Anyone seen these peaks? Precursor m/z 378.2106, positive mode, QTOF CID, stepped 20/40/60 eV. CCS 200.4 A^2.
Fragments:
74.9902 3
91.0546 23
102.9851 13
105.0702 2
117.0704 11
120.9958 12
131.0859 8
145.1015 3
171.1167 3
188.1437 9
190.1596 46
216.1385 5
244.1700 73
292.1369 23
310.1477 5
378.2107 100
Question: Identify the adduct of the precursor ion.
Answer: [M+H]+
Question: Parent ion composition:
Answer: C21H32NO3S+
Question: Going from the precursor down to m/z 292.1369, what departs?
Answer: C5H10O
Question: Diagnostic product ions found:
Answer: 91.0546 = benzyl/tropylium
Question: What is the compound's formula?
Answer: C21H31NO3S
Question: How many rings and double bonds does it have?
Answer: 7
Question: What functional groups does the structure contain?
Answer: amide; benzene ring; piperidine
Question: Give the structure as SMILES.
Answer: O=C(CCS(=O)(=O)C1CCCC1)N1CCC(CCc2ccccc2)CC1
